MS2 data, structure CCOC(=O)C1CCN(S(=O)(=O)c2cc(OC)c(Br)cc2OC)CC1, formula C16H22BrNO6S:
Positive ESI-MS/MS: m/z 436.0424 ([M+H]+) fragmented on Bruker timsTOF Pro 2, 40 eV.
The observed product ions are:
> 30 % | 82.0654 [C5H8N+]; 108.0570 [C7H8O+]; 136.0526 [C8H8O2+]; 214.9706 [C8H8BrO2+]; 278.9322 [C8H8BrO4S+]
5–30 % | 230.9652
